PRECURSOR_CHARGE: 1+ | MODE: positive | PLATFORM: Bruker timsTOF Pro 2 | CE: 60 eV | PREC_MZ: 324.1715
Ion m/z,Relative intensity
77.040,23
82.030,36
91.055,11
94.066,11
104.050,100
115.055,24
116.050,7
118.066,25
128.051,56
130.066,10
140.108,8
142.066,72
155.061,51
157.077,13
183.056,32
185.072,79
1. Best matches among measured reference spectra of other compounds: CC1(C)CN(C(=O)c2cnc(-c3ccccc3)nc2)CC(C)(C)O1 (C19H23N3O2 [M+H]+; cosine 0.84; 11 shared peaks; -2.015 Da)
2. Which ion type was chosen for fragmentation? [M+H]+
3. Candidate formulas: C16H22FN3O3 (-0.9 ppm), C19H21N3O2 (+2.6 ppm), C9H19F2N9O2 (+3.9 ppm), C14H19F2N7 (-8.6 ppm); 29 CHNOPSFCl formulas within 10 ppm
4. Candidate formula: C19H21N3O2
5. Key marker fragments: 77.040 = phenyl
6. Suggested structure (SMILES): O=C(c1cnc(-c2ccccc2)nc1)N1CCC2(CCOCC2)C1
7. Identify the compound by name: 2-(2-phenylpyrimidine-5-carbonyl)-8-oxa-2-azaspiro[4.5]decane
